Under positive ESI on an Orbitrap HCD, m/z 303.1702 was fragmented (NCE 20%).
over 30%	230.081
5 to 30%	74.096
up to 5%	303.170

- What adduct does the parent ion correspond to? [M+H]+
- Candidate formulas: C17H22N2O3 (-0.4 ppm), C8H24FN6O3P (-0.8 ppm), C9H24ClFN6O2 (-1.3 ppm), C14H23FN2O4 (-4.2 ppm); 13 CHNOPSFCl formulas within 5 ppm
- Proposed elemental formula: C17H22N2O3
- Can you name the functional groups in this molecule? amide; methoxy; benzene ring; pyridine
- Predicted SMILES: CCCN(C)C(=O)CCc1cc2cc(OC)ccc2[nH]c1=O
